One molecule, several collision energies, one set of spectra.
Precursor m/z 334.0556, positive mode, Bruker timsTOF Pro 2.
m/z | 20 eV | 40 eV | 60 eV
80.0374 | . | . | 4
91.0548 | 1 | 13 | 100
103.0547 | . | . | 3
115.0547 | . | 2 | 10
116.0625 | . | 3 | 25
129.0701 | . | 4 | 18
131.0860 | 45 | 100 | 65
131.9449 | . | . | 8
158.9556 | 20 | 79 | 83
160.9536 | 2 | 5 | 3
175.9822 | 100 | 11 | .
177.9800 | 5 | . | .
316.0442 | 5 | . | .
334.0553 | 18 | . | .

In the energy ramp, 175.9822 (C4H7BrN3+) starts as the base peak and 91.0548 (C7H7+) ends as it.
Which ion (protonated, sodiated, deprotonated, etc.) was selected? [M+H]+
Identify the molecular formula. C15H16BrN3O
Give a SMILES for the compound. O=C(NCc1[nH]ncc1Br)C1CCc2ccccc2C1
